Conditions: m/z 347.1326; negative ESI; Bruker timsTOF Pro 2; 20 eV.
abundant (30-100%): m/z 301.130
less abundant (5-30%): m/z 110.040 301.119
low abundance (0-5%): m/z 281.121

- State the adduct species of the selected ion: [M+HCOO]-
- what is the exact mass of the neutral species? 302.1354
- Which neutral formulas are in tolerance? C13H17F3N4O (-3.5 ppm), C12H25Cl2FN2O (+5.3 ppm), C15H21ClF2N2 (-5.7 ppm), C12H22ClF3N2O (-9.5 ppm); 36 CHNOPSFCl formulas within 10 ppm
- Proposed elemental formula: C13H17F3N4O
- Output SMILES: Cc1cc(NCC23CNCC2(C(F)(F)F)C3)nc(CO)n1
